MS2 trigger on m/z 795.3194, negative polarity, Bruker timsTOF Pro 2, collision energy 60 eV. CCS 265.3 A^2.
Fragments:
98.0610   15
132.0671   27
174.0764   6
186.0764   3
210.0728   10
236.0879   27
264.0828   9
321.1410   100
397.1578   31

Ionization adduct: [2M-H]-. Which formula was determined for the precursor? C44H45F2N4O8-. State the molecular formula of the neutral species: C22H23FN2O4. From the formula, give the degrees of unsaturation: 12. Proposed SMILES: COCC(C)(NC(=O)CCc1c(-c2ccc(F)cc2)[nH]c2ccccc12)C(=O)O.
